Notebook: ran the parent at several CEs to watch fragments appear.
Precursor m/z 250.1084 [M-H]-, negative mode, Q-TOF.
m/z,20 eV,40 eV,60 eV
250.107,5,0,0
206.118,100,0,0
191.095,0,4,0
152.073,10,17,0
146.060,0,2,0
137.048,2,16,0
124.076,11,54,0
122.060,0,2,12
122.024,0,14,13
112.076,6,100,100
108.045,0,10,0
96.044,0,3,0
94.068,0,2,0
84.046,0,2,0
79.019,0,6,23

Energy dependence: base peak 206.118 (C12H16NO2-) at low CE -> 112.076 (C6H10NO-) at high CE.
FRAGMENTS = 206.118 C12H16NO2-; 152.073 C8H10NO2-; 137.048 C7H7NO2-; 124.076 C7H10NO-; 122.060 C7H8NO-; 122.024 C6H4NO2-; 112.076 C6H10NO-; 79.019 C5H3O-
FORMULA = C13H17NO4
SMILES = Cc1oc(CN(C)C(=O)C2CC2C)cc1C(=O)O
NAME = 2-methyl-5-{[N-methyl-1-(2-methylcyclopropyl)formamido]methyl}furan-3-carboxylic acid
